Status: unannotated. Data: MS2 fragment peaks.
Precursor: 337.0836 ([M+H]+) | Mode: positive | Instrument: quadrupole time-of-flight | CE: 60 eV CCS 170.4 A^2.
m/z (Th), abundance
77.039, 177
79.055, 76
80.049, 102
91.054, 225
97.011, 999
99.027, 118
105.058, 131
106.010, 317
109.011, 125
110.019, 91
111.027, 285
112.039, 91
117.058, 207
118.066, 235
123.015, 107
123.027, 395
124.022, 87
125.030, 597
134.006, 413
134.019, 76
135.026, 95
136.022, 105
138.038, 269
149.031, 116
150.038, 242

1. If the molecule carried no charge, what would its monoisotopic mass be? 336.0755
2. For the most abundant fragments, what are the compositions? 123.027 C7H7S+, 106.010 C3H2F2NO+, 97.011 C5H5S+
3. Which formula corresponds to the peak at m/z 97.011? C5H5S+
4. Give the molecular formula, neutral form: C13H15F3N2O3S
5. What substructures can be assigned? amide; morpholine; thiophene; trifluoromethyl
6. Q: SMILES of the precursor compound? O=C(CC(=O)N1CCOC(c2cccs2)C1)NCC(F)(F)F
